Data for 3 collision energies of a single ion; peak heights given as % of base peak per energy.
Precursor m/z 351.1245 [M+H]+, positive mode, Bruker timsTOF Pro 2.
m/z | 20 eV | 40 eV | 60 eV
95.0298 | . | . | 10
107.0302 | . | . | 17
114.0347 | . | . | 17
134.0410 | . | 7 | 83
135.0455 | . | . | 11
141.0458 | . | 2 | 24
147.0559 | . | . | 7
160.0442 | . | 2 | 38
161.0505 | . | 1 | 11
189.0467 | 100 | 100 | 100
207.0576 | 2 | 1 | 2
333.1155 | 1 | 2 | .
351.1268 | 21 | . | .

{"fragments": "189.0467 C10H6FN2O+, 160.0442 C9H5FN2+", "formula": "C19H15FN4O2", "smiles": "c1ccc(F)c(-n2ccc(C(=O)Nc3ccc4c(c3)NC(=O)CC4)n2)c1"}
